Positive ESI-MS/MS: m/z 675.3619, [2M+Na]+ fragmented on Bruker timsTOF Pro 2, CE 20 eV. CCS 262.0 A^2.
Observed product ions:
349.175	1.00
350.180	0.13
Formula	C17H22N6O
